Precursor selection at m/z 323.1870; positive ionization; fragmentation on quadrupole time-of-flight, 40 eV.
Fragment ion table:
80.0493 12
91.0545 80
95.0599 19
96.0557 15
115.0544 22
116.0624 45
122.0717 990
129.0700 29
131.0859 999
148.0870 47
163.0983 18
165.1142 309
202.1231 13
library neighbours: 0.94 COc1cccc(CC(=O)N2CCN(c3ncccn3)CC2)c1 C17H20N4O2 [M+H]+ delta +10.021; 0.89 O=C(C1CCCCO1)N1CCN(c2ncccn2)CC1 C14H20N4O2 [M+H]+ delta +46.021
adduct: [M+H]+
formula: C19H22N4O
precursor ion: C19H23N4O+
fragments: 165.1142 C8H13N4+, 131.0859 C10H11+, 122.0717 C6H8N3+
groups: amide; benzene ring; piperazine; pyrimidine
smiles: O=C(Cc1ccc2c(c1)CCC2)N1CCN(c2ncccn2)CC1
name: 2-(2,3-dihydro-1H-inden-5-yl)-1-[4-(pyrimidin-2-yl)piperazin-1-yl]ethan-1-one
